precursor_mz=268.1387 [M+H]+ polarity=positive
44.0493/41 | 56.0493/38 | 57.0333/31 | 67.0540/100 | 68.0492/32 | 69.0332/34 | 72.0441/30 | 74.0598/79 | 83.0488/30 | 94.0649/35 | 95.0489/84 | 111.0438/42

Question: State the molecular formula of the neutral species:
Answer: C10H21NO7
Question: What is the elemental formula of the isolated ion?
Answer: C10H22NO7+
Question: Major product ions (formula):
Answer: 111.0438 C6H7O2+; 94.0649 C6H8N+; 74.0598 C3H8NO+; 69.0332 C4H5O+; 68.0492 C4H6N+; 57.0333 C3H5O+; 56.0493 C3H6N+; 44.0493 C2H6N+
Question: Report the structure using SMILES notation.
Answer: OCC(CO)NC1CC(O)(CO)C(O)C(O)C1O
Question: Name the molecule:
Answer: voglibose
Question: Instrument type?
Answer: Orbitrap ID-X
Question: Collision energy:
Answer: NCE 60%
